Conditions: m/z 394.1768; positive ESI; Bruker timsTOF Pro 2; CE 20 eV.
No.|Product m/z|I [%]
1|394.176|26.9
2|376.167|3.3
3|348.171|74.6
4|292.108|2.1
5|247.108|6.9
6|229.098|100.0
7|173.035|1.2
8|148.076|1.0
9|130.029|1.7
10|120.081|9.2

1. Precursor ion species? [M+H]+
2. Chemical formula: C22H23N3O4
3. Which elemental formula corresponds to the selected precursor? C22H24N3O4+
4. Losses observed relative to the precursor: H2O (water) to 376.167, CH2O2 (formic acid (or H2O + CO)) to 348.171
5. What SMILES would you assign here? CC(C)Cn1nc(C(=O)Nc2cccc(C(C)C(=O)O)c2)c2ccccc2c1=O
6. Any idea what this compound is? 2-{3-[3-(2-methylpropyl)-4-oxo-3,4-dihydrophthalazine-1-amido]phenyl}propanoic acid
